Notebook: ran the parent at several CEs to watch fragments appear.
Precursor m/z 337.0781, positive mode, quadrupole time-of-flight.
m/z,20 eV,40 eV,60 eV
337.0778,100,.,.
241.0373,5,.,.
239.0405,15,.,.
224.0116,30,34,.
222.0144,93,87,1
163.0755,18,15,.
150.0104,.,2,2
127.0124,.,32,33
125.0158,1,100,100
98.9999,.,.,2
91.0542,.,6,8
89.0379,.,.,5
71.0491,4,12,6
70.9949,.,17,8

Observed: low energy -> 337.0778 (C16H18ClN2O2S+) base peak; high energy -> 125.0158 (C7H6Cl+) base peak.
1. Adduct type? [M+H]+
2. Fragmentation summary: 239.0405 C11H12ClN2S+; 222.0144 C11H9ClNS+; 125.0158 C7H6Cl+; 71.0491 C4H7O+
3. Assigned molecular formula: C16H17ClN2O2S
4. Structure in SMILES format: c1(Cc2nc(CNC(=O)C3CCCO3)cs2)ccc(Cl)cc1
